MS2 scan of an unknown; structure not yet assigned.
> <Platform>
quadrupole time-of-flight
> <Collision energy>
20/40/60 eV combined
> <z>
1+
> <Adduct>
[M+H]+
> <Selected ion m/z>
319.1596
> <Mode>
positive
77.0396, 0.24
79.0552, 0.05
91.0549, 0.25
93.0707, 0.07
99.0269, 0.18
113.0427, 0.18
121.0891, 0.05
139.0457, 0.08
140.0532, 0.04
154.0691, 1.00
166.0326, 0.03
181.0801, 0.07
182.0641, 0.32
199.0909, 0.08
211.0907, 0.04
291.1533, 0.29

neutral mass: 318.1514
fragments: 291.1533 C16H23N2OS+, 182.0641 C9H12NOS+, 154.0691 C8H12NS+
formula: C16H22N4OS
rdbe: 8
smiles: Cc1sc(CC(=O)NCCC2(CCC#C)N=N2)nc1C(C)C
